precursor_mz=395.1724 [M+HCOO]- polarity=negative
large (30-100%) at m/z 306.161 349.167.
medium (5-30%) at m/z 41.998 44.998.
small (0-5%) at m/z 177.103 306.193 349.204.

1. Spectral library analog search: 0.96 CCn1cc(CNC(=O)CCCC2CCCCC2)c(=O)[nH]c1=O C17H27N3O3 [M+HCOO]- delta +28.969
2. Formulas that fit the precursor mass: C20H22N4O2 (-0.2 ppm), C13H27F4N2O2P (-1.2 ppm), C9H24F2N6O6 (+4.7 ppm); 24 CHNOPSFCl formulas within 5 ppm
3. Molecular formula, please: C20H22N4O2
4. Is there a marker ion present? 41.998 = cyanate
5. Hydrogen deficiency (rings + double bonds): 12
6. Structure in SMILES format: CC(NC(=O)C(Cc1c[nH]c2ccccc12)NC(N)=O)c1ccccc1
7. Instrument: Orbitrap ID-X
8. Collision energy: NCE 20
